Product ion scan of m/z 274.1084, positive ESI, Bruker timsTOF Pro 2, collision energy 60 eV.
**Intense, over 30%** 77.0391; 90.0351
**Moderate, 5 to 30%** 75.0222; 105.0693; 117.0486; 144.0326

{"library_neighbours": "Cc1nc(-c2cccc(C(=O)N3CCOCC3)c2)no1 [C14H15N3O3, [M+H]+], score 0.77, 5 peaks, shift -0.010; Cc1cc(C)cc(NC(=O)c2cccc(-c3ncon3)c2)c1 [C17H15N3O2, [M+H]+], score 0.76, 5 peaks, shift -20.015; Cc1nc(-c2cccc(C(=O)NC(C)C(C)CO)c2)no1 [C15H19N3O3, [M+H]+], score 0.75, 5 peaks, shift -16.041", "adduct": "[M+H-NH3]+", "neutral_mass": "290.1267", "formula": "C15H18N2O4", "diagnostic_ions": "77.0391 = phenyl", "groups": "amide, benzene ring, morpholine", "smiles": "NC(=O)C1COCCN1C(=O)C1CCc2ccccc2O1"}
